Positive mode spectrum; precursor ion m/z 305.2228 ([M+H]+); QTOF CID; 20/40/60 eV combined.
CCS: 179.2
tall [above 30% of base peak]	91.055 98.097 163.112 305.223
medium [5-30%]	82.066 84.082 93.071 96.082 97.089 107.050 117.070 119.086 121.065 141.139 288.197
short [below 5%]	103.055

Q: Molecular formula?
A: C18H28N2O2
Q: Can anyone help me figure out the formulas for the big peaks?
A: 288.197 C18H26NO2+; 163.112 C11H15O+; 121.065 C8H9O+; 119.086 C9H11+; 117.070 C9H9+; 98.097 C6H12N+; 91.055 C7H7+; 84.082 C5H10N+
Q: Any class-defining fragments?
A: 91.055 = benzyl/tropylium; 84.082 = tetrahydropyridinium (piperidine type)
Q: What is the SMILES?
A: CC(Oc1cccc(C(C)C)c1)C(=O)N1CCC(N)CC1C
